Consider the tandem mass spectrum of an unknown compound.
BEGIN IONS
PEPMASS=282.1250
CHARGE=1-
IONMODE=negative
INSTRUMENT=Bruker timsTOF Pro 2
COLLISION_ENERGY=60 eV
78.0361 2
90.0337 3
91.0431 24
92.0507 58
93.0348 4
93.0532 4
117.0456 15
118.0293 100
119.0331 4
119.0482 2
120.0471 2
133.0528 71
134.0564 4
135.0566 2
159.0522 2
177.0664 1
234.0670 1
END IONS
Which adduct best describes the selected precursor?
[M-H]-
Proposed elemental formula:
C16H17N3O2
Write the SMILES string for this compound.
CC(=O)Nc1ccc(C(=O)NC(C)c2ccncc2)cc1
